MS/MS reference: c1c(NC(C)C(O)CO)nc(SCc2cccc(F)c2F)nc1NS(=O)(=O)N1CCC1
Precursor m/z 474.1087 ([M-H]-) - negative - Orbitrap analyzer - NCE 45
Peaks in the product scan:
>30%: 133.0515 134.0593 153.0665 195.0880 | 5-30%: 107.0359 135.0230 [C3H7N2O2S-] 135.0672 143.0498
